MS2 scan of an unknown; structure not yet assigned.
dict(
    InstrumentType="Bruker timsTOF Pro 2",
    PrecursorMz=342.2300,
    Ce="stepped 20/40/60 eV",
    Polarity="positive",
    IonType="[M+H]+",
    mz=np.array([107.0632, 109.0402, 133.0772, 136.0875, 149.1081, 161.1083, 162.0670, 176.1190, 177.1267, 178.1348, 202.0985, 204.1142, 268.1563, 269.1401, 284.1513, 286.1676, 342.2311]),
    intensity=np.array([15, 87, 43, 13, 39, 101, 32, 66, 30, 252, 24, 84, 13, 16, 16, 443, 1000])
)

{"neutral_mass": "341.2216", "precursor_ion": "C19H28N5O+", "fragments": "286.1676 C15H20N5O+; 204.1142 C11H14N3O+; 178.1348 C10H16N3+; 161.1083 C10H13N2+; 109.0402 C5H5N2O+", "neutral_losses": "C4H8 (butene) to 286.1676", "formula": "C19H27N5O", "rdbe": "9", "groups": "amide; aniline nitrogen; pyridine; pyrrolidine; pyrazole", "smiles": "Cc1cc(C(=O)NCc2ccnc(N3CCCC3)c2)nn1C(C)(C)C", "name": "1-tert-butyl-5-methyl-N-{[2-(pyrrolidin-1-yl)pyridin-4-yl]methyl}-1H-pyrazole-3-carboxamide"}
